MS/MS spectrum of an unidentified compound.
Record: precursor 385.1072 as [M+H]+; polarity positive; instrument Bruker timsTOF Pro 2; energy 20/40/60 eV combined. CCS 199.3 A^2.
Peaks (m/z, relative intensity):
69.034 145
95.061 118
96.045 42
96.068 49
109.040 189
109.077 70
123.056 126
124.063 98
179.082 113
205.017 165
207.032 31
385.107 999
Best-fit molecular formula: C19H17ClN4O3. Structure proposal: Cc1cc(Cl)cc2cc(-c3noc(C4CCOC4c4ccnn4C)n3)oc12.
